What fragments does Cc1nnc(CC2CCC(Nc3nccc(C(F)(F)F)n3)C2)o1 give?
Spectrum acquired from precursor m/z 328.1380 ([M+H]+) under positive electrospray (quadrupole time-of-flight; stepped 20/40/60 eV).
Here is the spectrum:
mz,intensity,formula
328.139,100,C14H17F3N5O+
165.103,91,C9H13N2O+
99.056,36,C4H7N2O+
164.044,12,C5H5F3N3+
67.055,12,C5H7+
286.128,9,C12H15F3N5+
272.101,9,
144.038,8,
81.071,4,C6H9+
117.027,3,
79.055,3,
94.041,3,
